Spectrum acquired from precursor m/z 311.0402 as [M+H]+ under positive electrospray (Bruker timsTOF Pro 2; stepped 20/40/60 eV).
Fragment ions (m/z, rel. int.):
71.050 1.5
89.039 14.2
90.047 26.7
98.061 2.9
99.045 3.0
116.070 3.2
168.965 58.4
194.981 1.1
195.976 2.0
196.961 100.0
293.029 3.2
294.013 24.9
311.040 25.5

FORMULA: C13H15BrN2O2
NAME: 3-bromo-5-methyl-N-(6-oxopiperidin-3-yl)benzamide
SMILES: Cc1cc(Br)cc(C(=O)NC2CCC(=O)NC2)c1
